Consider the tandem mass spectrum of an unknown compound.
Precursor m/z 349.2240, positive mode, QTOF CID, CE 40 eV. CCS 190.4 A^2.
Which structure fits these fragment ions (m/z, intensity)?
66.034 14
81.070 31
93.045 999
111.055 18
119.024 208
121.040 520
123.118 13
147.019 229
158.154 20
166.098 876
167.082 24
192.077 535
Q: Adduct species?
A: [M+H]+
Q: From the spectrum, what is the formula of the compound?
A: C18H28N4O3
Q: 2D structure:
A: CC(C)C1OCCCC1CNC(=O)Nc1ccnc(C(=O)N(C)C)c1
